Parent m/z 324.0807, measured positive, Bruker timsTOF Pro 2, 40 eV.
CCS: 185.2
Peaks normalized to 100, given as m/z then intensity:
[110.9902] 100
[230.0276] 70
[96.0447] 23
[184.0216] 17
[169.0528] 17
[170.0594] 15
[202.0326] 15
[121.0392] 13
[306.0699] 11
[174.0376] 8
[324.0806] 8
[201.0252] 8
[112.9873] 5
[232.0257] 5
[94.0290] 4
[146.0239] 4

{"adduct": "[M+H]+", "formula": "C17H13N3O2S", "groups": "amide, benzene ring, pyridine, thiophene", "name": "N-{3-[(pyridin-3-yl)carbamoyl]phenyl}thiophene-2-carboxamide", "smiles": "O=C(Nc1cccnc1)c1cccc(NC(=O)c2cccs2)c1"}
